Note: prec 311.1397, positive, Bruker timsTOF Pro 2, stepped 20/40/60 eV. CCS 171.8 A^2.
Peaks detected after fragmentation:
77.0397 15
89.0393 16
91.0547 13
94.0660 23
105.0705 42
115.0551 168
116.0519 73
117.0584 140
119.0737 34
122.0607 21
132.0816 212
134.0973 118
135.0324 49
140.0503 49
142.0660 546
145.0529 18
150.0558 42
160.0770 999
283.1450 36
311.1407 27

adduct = [M+H]+
formula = C18H18N2O3
smiles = C(=O)(C(=O)Nc1ccccc1OC)N1CCc2c(C)cccc21
